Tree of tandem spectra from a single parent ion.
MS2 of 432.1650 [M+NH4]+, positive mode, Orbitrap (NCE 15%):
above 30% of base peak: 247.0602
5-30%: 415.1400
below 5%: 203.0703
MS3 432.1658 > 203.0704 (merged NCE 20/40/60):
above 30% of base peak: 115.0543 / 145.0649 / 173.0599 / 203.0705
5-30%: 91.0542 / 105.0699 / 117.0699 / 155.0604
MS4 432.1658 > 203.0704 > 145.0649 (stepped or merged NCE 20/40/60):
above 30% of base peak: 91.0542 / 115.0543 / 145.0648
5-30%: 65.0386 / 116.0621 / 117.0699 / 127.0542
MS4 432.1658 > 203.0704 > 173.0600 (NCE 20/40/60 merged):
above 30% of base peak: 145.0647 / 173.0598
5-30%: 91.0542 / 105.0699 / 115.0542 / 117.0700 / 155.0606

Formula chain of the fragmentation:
C22H26NO8+ -(C10H15NO5)-> C12H11O3+ -(C2H2O2)-> C10H9O+
C22H26NO8+ -(C10H15NO5)-> C12H11O3+ -(CH2O)-> C11H9O2+
FORMULA	C22H22O8
NP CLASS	Shikimates and Phenylpropanoids / Lignans / Arylnaphthalene and aryltetralin lignans
SMILES	COc1cc(C2c3cc4c(c(O)c3CC3COC(=O)C32)OCO4)cc(OC)c1OC
NAME	beta-Peltatin
